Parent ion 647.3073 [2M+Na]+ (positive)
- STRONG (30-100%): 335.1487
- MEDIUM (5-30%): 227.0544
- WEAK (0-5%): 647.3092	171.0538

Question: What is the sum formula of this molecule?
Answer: C17H20N4O2
Question: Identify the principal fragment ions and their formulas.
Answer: 335.1487 C17H20N4NaO2+, 227.0544 C9H8N4NaO2+
Question: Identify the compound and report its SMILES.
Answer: O=C(OCC1CC2CCC1C2)c1cn(Cc2cccnc2)nn1
Question: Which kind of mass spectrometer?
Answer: Bruker timsTOF Pro 2
Question: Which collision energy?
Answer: stepped 20/40/60 eV
Question: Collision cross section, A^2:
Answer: 260.6
